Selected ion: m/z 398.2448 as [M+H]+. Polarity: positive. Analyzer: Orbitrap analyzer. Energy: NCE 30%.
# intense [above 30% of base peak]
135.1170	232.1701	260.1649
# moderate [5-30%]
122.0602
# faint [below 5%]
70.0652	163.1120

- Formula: C23H31N3O3
- Annotated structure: COc1ccc(CNC(=O)C2CCCN2C(=O)C23CC4CC(CC(C4)C2)C3)cn1
